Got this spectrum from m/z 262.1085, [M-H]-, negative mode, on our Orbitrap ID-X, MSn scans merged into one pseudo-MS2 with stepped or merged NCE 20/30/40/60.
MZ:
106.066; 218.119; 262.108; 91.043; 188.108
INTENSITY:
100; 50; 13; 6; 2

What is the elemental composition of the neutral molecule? C14H17NO4. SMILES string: Cc1cc(NC(=O)C2CCOCC2)ccc1C(=O)O.
